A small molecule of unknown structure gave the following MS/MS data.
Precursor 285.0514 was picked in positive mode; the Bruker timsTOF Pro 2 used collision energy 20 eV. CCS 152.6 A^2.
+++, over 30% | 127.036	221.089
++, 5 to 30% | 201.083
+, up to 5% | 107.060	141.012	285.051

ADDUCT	[M+H]+
NEUTRAL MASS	284.0431
FRAGMENTS	141.012 C5H5N2OS+, 127.036 C7H5F2+
FORMULA	C12H10F2N2O2S
GROUPS	sulfonamide, benzene ring, pyridine, aryl fluoride
SMILES	O=S(=O)(Cc1ccc(F)cc1F)Nc1ccccn1
